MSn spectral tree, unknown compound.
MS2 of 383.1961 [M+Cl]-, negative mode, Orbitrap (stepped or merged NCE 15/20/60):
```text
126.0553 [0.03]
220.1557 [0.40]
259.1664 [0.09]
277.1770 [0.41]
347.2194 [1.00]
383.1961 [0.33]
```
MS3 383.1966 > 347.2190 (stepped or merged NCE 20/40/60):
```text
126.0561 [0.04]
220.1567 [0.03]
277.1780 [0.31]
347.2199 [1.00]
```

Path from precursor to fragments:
C17H28ClN6O2- -(ClH)-> C17H27N6O2-
- What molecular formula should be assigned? C17H28N6O2
- Connectivity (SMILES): CCCC(=O)NCC(=O)Nc1c(C)nc(N2CCN(C)CC2)nc1C
